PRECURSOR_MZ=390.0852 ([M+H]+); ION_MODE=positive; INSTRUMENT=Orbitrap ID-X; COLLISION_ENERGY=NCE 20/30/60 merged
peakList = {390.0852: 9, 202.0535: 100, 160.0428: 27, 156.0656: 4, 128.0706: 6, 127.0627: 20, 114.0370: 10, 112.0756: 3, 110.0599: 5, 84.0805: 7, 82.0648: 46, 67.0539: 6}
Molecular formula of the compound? C14H14F3N5O3S
Q: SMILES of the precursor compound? OC(=O)C1CCN(C(=O)CSc2ccc3nnc(C(F)(F)F)n3n2)CC1
